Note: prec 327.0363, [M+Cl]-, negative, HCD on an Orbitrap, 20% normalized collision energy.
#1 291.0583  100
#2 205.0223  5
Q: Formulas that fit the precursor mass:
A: C9H13F5N2OS (+0.1 ppm), C9H8N8O4 (+0.2 ppm), C11H11F3N2O4 (-0.7 ppm), C11H17ClF4S (-2.3 ppm), C11H15Cl2FN4 (+3.8 ppm); 25 CHNOPSFCl formulas within 5 ppm
Q: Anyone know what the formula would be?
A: C11H11F3N2O4
Q: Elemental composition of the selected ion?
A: C11H11ClF3N2O4-
Q: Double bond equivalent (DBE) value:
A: 6
Q: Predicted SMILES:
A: CC(C)(O)C(=O)Nc1ccc([N+](=O)[O-])c(C(F)(F)F)c1
Q: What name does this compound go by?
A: Hydroxyflutamide
